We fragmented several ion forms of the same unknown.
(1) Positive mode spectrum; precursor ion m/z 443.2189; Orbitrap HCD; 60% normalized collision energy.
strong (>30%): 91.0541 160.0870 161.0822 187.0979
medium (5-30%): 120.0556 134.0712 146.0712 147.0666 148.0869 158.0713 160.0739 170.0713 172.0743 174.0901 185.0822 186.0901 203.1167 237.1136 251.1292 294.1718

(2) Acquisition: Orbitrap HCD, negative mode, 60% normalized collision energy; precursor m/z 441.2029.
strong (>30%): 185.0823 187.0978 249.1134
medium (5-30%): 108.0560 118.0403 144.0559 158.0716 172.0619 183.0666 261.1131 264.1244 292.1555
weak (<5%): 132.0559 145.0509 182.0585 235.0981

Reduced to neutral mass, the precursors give 442.2116 from 443.2189 as [M+H]+; 442.2102 from 441.2029 as [M-H]-.
Which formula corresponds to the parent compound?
C25H26N6O2
For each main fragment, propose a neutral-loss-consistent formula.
from the [M-H]- precursor, 292.1555 C17H18N5-, 249.1134 C15H13N4-, 187.0978 C10H11N4-, 185.0823 C10H9N4-, 118.0403 C6H4N3-
Compound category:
Benzenoids > Benzene and substituted derivatives
Structure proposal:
COc1ccc(NC(=O)N2CCC3(C2)Nc2cccnc2N=C3NCc2ccccc2)cc1
